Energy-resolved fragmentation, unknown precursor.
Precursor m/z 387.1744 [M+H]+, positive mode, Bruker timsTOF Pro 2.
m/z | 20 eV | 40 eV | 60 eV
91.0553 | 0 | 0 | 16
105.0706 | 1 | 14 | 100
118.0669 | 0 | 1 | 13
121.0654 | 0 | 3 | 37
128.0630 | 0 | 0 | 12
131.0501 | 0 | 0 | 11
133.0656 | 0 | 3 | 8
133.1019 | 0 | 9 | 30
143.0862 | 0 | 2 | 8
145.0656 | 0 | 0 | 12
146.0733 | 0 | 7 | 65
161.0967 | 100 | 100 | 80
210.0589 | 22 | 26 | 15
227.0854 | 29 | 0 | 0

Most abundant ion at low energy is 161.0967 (C11H13O+); at high energy it is 105.0706 (C8H9+).
FORMULA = C21H26N2O3S
SMILES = Cc1ccc2c(c1)OCCCC2NCc1cccc(N2CCCS2(=O)=O)c1
